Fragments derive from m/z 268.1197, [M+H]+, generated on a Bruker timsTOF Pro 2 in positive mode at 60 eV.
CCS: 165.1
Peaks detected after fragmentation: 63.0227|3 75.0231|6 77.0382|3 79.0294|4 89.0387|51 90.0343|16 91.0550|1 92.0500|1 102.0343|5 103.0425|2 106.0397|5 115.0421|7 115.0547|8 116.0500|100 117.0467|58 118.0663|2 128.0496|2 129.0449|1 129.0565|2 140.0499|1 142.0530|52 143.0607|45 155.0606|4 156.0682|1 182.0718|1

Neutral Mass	267.1120
Diagnostic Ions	77.0382 = phenyl
Formula	C14H13N5O
Rdbe	11
Groups	amide; benzene ring; pyrazole
Smiles	Cc1c[nH]nc1NC(=O)c1cccc(-n2cccn2)c1
Name	N-(4-methyl-1H-pyrazol-3-yl)-3-(1H-pyrazol-1-yl)benzamide
